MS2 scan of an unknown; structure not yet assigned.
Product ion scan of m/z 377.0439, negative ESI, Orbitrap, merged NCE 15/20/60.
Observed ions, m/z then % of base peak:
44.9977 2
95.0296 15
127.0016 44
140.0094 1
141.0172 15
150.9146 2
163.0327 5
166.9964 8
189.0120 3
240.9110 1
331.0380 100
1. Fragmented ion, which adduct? [M+HCOO]-
2. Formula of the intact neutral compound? C16H13FN2OS2
3. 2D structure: Cc1nc2cc(NC(=O)CSc3ccc(F)cc3)ccc2s1
